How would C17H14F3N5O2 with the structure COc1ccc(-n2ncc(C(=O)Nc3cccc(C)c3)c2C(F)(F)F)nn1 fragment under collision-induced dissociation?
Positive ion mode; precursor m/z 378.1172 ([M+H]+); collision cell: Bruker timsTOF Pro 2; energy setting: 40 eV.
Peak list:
91.0548 50 C7H7+
109.0403 3
120.0816 4
188.0515 8
199.0874 4
221.0475 3
223.0433 7
228.0525 18
230.0730 3
247.0774 4
248.0641 8
251.0384 13 C10H5F2N4O2+
263.0932 3 C15H11N4O+
271.0446 18 C10H6F3N4O2+
275.0789 4
290.1043 7
310.1102 4 C16H13FN5O+
318.0996 5 C17H12N5O2+
322.0742 9 C16H9FN5O2+
338.1049 100 C17H13FN5O2+
